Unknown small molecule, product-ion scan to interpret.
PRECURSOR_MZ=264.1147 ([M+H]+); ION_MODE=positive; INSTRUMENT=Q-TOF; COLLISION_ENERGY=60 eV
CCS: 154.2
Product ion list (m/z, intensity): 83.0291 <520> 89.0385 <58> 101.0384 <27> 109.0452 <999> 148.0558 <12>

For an [M+H]+ ion, the uncharged species has mass 264.1147 - 1.0073 = 263.1074 Da.
Considering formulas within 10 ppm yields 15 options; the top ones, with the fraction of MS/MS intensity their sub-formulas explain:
C5H16ClF2N7O +0.5 ppm, 62%
C13H14FN3O2 +1.6 ppm, 100%
C10H15F2N3O3 -2.8 ppm, 94%
C11H19FNO3P -4.7 ppm, 94%
C8H15ClFN7 +4.8 ppm, 94%
Selected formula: C13H14FN3O2 (error +1.6 ppm, RDBE 8).
Fragments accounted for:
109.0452 C7H6F+, loss of C6H9N3O2; fluorobenzyl
89.0385 C7H5+, loss of C6H10FN3O2
Substructure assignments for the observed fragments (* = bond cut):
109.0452 *Cc1ccc(F)cc1
89.0385 *Cc1ccc(*)cc1
Record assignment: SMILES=Cc1cc(NC(=O)N(C)Cc2ccc(F)cc2)no1; formula=C13H14FN3O2
